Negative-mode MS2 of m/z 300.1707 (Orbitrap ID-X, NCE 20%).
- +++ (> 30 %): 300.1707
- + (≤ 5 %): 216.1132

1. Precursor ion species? [M-H]-
2. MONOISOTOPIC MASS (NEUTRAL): 301.1790
3. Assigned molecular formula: C17H23N3O2
4. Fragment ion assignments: 216.1132 C12H14N3O-
5. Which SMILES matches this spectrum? N(NC(=O)CCCC)=C(C)c1cccc(NC(=O)C2CC2)c1
